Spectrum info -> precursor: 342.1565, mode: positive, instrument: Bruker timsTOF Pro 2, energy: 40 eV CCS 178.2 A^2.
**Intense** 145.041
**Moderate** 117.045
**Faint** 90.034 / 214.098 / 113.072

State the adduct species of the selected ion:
[M+H]+
Elemental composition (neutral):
C17H19N5O3
Annotated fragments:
214.098 C12H12N3O+, 145.041 C8H5N2O+, 117.045 C7H5N2+
Best-matching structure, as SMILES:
c1nn(CC)cc1OC1COCC1NC(=O)c1cccc2[nH]ncc12
